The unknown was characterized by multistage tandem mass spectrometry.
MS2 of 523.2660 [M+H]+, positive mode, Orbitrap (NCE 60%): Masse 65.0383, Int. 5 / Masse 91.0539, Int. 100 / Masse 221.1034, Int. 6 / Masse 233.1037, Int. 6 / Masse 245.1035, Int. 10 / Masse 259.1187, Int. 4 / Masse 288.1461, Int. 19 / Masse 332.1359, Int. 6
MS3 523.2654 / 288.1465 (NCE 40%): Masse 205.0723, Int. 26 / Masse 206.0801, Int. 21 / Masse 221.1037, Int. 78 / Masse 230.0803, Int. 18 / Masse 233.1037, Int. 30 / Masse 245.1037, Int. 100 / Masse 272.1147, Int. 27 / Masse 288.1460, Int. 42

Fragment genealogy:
C27H35N6O5+, minus C13H17NO3 gives C14H18N5O2+
Formula	C27H34N6O5
Smiles	COc1cc2nc(N3CCN(C(=O)OCc4ccccc4)C(C(=O)NC(C)(C)C)C3)nc(N)c2cc1OC
